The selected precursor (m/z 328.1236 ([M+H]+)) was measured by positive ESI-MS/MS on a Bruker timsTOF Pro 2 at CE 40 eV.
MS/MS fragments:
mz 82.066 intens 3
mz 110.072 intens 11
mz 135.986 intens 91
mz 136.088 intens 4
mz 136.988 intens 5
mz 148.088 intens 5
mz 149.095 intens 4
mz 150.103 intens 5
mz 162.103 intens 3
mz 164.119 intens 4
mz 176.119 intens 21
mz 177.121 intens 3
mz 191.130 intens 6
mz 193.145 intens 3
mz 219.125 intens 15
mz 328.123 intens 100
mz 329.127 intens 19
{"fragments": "219.125 C11H15N4O+; 191.130 C10H15N4+; 176.119 C10H14N3+; 135.986 C6H2NOS+; 110.072 C5H8N3+", "formula": "C16H17N5OS", "rdbe": "11", "groups": "amide; nitrile; piperidine; thiophene", "smiles": "N#Cc1ccsc1C(=O)N1CCC(c2nnc3n2CCC3)CC1", "name": "2-(4-{5H,6H,7H-pyrrolo[2,1-c][1,2,4]triazol-3-yl}piperidine-1-carbonyl)thiophene-3-carbonitrile"}
